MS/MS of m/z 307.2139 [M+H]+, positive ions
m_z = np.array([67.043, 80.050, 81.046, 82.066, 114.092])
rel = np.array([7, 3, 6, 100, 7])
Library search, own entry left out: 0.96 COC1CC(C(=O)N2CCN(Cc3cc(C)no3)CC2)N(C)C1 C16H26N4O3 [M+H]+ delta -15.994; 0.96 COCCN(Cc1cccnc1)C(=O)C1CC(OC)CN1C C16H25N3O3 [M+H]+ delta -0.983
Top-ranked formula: C16H26N4O2
Which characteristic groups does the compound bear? amide; methoxy; tertiary amine; pyrrolidine; pyrazole
Give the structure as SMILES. COC1CC(C(=O)NCc2ccn(C3CCCC3)n2)N(C)C1
Exam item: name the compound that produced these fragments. (2S,4S)-N-[(1-cyclopentyl-1H-pyrazol-3-yl)methyl]-4-methoxy-1-methylpyrrolidine-2-carboxamide
Which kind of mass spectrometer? Bruker timsTOF Pro 2
Collision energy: 60 eV
Collision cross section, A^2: 178.0
